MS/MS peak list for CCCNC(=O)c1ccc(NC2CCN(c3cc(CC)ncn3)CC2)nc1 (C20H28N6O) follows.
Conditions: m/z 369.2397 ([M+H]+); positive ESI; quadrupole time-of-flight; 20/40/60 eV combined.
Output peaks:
369.242 = 1.000 [C20H29N6O+], 136.088 = 0.905 [C7H10N3+], 190.134 = 0.367 [C11H16N3+], 310.167 = 0.287 [C17H20N5O+], 162.103 = 0.154 [C9H12N3+], 107.061 = 0.049 [C6H7N2+], 80.050 = 0.034 [C5H6N+], 218.129 = 0.024 [C12H16N3O+], 188.119 = 0.022 [C11H14N3+], 180.114 = 0.021 [C9H14N3O+]
